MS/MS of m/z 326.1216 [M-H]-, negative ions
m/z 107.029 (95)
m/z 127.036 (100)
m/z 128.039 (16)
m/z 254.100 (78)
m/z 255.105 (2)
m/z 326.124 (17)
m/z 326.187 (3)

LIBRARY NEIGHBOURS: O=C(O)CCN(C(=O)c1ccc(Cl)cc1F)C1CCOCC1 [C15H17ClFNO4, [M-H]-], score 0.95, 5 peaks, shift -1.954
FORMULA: C16H19F2NO4
FRAGMENTS: 254.100 C13H14F2NO2-; 127.036 C7H5F2-; 107.029 C7H4F-
SMILES: Cc1cc(F)c(C(=O)N(CCC(=O)O)CC2CCCO2)cc1F
INSTRUMENT: Bruker timsTOF Pro 2
COLLISION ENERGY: 20/40/60 eV combined
CCS: 185.8
